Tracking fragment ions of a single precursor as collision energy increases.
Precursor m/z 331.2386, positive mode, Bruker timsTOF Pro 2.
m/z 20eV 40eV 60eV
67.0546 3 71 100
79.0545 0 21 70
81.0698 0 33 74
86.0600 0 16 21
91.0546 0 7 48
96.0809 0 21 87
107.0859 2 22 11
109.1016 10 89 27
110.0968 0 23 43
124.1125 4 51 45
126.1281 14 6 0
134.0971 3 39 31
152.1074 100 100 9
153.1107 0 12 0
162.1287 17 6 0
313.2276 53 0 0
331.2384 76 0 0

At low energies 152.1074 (C9H14NO+) dominates the spectrum; 67.0546 (C5H7+) does so at high energies.
Question: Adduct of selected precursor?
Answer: [M+H]+
Question: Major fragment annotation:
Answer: 313.2276 C20H29N2O+; 162.1287 C11H16N+; 152.1074 C9H14NO+; 134.0971 C9H12N+; 126.1281 C8H16N+; 124.1125 C8H14N+; 110.0968 C7H12N+; 109.1016 C8H13+
Question: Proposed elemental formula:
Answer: C20H30N2O2
Question: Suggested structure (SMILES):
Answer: CC(O)CC(CNC(=O)N1CCCC1C1CCC1)c1ccccc1
